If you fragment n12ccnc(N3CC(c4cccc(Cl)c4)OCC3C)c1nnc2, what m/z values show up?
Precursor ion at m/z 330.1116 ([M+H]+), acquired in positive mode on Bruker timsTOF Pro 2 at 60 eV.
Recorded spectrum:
M/Z|rel_int|label
79.0298|34|
82.0408|37|
94.0407|38|
101.0392|43|C8H5+
102.0469|100|C8H6+
121.0517|45|C5H5N4+
125.0159|71|C7H6Cl+
133.0513|35|C6H5N4+
136.0624|64|C5H6N5+
137.0161|38|C8H6Cl+
160.0625|75|C7H6N5+
162.0113|49|C9H5ClN+
182.0724|65|C10H13ClN+
209.0830|74|
210.0898|39|
236.0944|36|
CCS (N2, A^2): 168.8
